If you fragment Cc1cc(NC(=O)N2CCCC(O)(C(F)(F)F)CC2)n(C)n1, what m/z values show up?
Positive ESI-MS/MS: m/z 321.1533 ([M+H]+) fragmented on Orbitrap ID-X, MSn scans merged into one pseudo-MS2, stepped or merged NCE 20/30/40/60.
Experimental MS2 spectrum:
# S [> 30 %]
138.0661
# M [5–30 %]
184.0943,69.0446,166.0838,110.0712,146.0774,42.0338,95.0603
# W [≤ 5 %]
54.0338,67.0416,83.0239,97.0447
